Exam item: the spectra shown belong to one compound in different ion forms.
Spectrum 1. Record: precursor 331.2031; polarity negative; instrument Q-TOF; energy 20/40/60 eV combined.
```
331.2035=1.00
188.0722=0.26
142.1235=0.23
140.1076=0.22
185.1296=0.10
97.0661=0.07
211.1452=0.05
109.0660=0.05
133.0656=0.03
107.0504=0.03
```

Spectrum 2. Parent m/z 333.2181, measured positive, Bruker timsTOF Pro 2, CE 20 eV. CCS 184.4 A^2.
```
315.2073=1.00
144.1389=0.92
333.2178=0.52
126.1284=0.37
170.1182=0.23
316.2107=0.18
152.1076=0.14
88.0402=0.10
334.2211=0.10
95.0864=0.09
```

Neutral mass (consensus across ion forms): 332.2104 from 331.2031 as [M-H]-, 332.2108 from 333.2181 as [M+H]+
formula	C19H28N2O3
fragments	from the [M-H]- precursor, 188.0722 C11H10NO2-, 185.1296 C9H17N2O2-, 142.1235 C8H16NO-, 140.1076 C8H14NO-, 97.0661 C6H9O-
smiles	Cc1cccc2c1OCC(NC(=O)N(C)CC1CCCCC1O)C2
